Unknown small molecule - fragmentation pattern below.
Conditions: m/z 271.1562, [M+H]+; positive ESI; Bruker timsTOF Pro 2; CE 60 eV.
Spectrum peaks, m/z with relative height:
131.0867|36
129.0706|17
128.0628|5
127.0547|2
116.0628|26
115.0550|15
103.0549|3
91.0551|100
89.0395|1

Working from [M+H]+: M = 271.1562 - 1.0073 = 270.1489 Da.
Within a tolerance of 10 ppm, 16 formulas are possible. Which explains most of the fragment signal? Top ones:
C12H19FN4O2 -1.0 ppm, 83%
C15H18N4O +3.2 ppm, 100%
C8H15FN10 +8.9 ppm, 83%
C15H18N4O accounts for the largest share of fragment intensity and is selected (+3.2 ppm, RDBE 9).
Given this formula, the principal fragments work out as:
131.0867 C10H11+, loss of C5H8N4O
129.0706 C10H9+, loss of C5H10N4O
128.0628 C10H8+, loss of C5H11N4O
116.0628 C9H8+, loss of C6H11N4O
115.0550 C9H7+, loss of C6H12N4O
103.0549 C8H7+, loss of C7H12N4O
91.0551 C7H7+, loss of C8H12N4O; benzyl/tropylium
Structural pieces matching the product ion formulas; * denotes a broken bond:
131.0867 *C1CCc2ccccc2C1
129.0706 *C1CCc2ccccc2C1
116.0628 *CCc1ccccc1C*
115.0550 *CCc1ccccc1C*
Correct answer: O=C(CCn1ccnn1)NC1CCc2ccccc2C1 with formula C15H18N4O
